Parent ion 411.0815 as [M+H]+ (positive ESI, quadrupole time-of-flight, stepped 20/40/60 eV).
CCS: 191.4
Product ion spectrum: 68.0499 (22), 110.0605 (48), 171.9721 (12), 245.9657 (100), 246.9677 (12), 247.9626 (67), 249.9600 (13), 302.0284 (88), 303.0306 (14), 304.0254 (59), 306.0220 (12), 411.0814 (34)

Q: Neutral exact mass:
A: 410.0735
Q: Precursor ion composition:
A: C18H21Cl2N4OS+
Q: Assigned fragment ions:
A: 302.0284 C12H14Cl2N3S+; 245.9657 C8H6Cl2N3S+; 110.0605 C6H8NO+; 68.0499 C4H6N+
Q: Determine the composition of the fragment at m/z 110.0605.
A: C6H8NO+
Q: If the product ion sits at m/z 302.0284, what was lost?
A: C6H7NO
Q: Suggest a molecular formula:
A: C18H20Cl2N4OS
Q: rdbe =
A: 10
Q: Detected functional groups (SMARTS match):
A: thioether; benzene ring; aryl chloride
Q: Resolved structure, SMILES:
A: c1(CSc2nnc(-c3ccc(Cl)cc3Cl)n2CC(C)C)c(C)noc1C
